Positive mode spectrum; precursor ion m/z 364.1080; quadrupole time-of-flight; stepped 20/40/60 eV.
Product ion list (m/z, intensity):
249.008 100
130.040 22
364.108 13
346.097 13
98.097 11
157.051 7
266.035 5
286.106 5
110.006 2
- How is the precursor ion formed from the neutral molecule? [M+H]+
- What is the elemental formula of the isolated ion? C15H18N5O4S+
- Exercise: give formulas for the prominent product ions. 346.097 C15H16N5O3S+; 266.035 C9H8N5O3S+; 249.008 C9H5N4O3S+; 157.051 C8H5N4+; 98.097 C6H12N+
- Suggest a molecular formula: C15H17N5O4S
- Double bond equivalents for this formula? 10
- Canonical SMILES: O=C(NC1CCCCC1O)c1ccc2c(c1)S(=O)(=O)Nc1ncnn1-2
